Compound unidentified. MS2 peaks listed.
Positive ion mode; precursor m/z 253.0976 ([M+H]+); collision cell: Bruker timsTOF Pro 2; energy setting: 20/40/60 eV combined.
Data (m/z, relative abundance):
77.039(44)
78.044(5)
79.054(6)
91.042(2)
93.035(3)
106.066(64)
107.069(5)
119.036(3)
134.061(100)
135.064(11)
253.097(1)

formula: C15H12N2O2
smiles: c1ccccc1N(C)C(=O)Oc1ccc(C#N)cc1
name: 4-cyanophenyl N-methyl-N-phenylcarbamate
